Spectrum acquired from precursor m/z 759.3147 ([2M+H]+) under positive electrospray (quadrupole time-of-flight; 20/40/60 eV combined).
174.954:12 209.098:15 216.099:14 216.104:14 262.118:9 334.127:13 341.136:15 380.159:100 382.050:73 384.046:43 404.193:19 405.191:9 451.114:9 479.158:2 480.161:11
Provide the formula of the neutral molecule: C21H21N3O4. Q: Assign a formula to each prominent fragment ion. 380.159 C21H22N3O4+; 262.118 C13H16N3O3+; 216.104 C13H14NO2+. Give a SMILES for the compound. O=c1oc2ccc(NC(=O)C3CCCN3C(=O)Cc3ccccc3)cc2n1C.
